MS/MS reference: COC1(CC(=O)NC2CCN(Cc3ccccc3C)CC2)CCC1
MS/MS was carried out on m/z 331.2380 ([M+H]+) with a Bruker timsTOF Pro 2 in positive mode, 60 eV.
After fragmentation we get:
105.070 : 1.000 = C8H9+
103.055 : 0.120 = C8H7+
79.055 : 0.152 = C6H7+
77.039 : 0.162 = C6H5+
Collision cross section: 183.0
